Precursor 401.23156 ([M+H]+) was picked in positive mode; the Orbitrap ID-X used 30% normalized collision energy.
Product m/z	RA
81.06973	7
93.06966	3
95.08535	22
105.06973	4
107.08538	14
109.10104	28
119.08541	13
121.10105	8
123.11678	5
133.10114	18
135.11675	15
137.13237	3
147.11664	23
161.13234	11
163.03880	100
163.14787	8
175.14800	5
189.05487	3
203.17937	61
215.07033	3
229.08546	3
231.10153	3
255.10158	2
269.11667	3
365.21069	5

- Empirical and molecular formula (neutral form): C24H32O5
- Predicted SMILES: CC1(O)CCC2C(C)(C)C(O)CCC2(C)C1COc1ccc2ccc(=O)oc2c1
- Compound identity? 7-[(2,6-dihydroxy-2,5,5,8a-tetramethyl-3,4,4a,6,7,8-hexahydro-1H-naphthalen-1-yl)methoxy]chromen-2-one
